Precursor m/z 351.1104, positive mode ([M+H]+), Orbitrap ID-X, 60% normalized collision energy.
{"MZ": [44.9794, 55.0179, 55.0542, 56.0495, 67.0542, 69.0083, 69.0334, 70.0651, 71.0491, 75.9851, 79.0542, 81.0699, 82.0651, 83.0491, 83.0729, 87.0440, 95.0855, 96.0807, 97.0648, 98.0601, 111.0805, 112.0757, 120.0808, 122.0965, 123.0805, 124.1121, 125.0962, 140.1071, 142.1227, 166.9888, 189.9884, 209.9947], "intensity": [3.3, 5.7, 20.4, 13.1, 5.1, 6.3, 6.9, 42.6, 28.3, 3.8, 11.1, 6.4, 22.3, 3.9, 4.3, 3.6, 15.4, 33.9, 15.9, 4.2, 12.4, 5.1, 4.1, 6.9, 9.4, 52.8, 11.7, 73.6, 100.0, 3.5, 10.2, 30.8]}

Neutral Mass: 350.1024
Diagnostic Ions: 70.0651 = pyrrolinium (proline/pyrrolidine immonium)
Formula: C13H17F3N4O2S
Rdbe: 6
Groups: urea, pyrrolidine, trifluoromethyl
Smiles: O=C(Nc1nnc(CC(F)(F)F)s1)N1CCCC1C1CCCO1
